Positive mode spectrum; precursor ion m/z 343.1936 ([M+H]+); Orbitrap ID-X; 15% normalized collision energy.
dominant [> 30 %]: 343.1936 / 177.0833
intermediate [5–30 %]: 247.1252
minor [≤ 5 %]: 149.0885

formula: C16H24F2N4O2
smiles: CCn1nccc1C1OCCC1C(=O)N1CCN(CC(F)F)CC1
